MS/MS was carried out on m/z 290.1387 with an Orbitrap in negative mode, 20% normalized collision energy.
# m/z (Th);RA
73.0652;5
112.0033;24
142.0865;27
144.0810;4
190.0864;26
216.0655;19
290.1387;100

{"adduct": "[M-H]-", "formula": "C16H21NO4", "precursor_ion": "C16H20NO4-", "fragments": "216.0655 C12H10NO3-, 190.0864 C11H12NO2-, 144.0810 C10H10N-, 142.0865 C7H12NO2-, 112.0033 C4H2NO3-, 73.0652 C4H9O-", "neutral_losses": "C5H8O2 (a Boc group, as isobutene + CO2) to 190.0864", "smiles": "CC(C)(C)OC(=O)N1CC(c2ccccc2)CC1C(=O)O"}
